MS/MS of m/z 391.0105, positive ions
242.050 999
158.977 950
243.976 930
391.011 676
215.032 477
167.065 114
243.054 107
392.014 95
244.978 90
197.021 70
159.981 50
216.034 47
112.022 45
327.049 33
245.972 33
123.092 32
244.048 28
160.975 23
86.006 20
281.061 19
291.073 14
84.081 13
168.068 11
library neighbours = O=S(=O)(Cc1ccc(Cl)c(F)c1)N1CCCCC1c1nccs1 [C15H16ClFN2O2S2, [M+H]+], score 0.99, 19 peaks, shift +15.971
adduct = [M+H]+
formula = C15H16Cl2N2O2S2
fragments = 243.976 C10H8Cl2NS+, 197.021 C8H9N2S2+, 167.065 C8H11N2S+, 112.022 C5H6NS+
rdbe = 8
groups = sulfonamide, benzene ring, piperidine, thiazole, aryl chloride
name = 1-[(3,4-dichlorophenyl)methanesulfonyl]-2-(1,3-thiazol-2-yl)piperidine
smiles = O=S(=O)(Cc1ccc(Cl)c(Cl)c1)N1CCCCC1c1nccs1
instrument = Bruker timsTOF Pro 2
collision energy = 20 eV
ccs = 179.4
